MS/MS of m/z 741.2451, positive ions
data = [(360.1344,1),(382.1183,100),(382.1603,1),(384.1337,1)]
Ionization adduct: [2M+Na]+
Exact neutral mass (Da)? 359.1281
Molecular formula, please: C18H18FN3O4
Instrument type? Bruker timsTOF Pro 2
Which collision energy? 60 eV
Collision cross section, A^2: 243.4
